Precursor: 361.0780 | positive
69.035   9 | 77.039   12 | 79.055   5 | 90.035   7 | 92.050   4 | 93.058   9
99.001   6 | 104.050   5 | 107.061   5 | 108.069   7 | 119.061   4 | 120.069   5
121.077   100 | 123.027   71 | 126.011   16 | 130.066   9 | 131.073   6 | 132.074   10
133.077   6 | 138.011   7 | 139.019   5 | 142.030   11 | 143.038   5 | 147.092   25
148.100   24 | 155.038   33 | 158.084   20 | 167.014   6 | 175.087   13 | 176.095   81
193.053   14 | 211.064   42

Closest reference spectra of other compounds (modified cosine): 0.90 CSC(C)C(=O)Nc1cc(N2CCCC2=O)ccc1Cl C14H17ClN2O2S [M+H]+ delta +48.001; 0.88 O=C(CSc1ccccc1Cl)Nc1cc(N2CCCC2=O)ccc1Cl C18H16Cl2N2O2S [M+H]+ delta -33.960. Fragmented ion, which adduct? [M+H]+. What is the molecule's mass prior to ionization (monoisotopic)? 360.0699. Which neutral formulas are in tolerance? C18H17ClN2O2S (+2.2 ppm), C16H13FN4O3S (+4.1 ppm), C8H12F4N8O2S (-9.1 ppm); 139 CHNOPSFCl formulas within 10 ppm. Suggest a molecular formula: C18H17ClN2O2S. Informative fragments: 77.039 = phenyl. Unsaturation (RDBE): 11. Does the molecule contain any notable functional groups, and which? amide; lactam; thioether; benzene ring; aryl chloride. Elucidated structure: O=C(CSc1ccccc1)Nc1cc(N2CCCC2=O)ccc1Cl. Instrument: Bruker timsTOF Pro 2. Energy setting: 60 eV. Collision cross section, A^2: 183.4.
